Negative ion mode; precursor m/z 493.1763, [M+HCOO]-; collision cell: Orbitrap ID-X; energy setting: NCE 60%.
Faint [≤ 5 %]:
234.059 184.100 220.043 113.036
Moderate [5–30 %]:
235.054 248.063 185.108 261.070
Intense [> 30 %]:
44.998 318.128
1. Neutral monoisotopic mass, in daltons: 448.1780
2. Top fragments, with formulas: 318.128 C16H20N3O2S-; 261.070 C13H13N2O2S-; 248.063 C12H12N2O2S-; 235.054 C11H11N2O2S-; 234.059 C12H12NO2S-; 220.043 C11H10NO2S-; 113.036 C4H5N2O2-; 44.998 CHO2-
3. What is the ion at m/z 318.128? C16H20N3O2S-
4. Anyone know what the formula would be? C21H28N4O5S
5. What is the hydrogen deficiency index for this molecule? 10
6. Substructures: ester, methoxy, sulfonamide, urea, benzene ring
7. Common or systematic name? METHYL N-({4-[4-METHYL-5-(4-METHYLPHENYL)-1,1-DIOXIDO-3-ISOTHIAZOLYL]-1,4-DIAZEPAN-1-YL}CARBONYL)ALANINATE
8. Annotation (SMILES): COC(=O)C(C)NC(=O)N1CCCN(C2=NS(=O)(=O)C(c3ccc(C)cc3)=C2C)CC1
